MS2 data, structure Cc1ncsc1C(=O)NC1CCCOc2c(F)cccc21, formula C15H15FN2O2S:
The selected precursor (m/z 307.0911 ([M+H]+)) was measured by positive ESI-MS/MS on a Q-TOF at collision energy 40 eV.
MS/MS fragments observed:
strong (>30%): 100.022 143.028
medium (5-30%): 73.012 126.002 165.072
weak (<5%): 98.007 109.045 117.070 125.040 145.065
CCS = 172.5
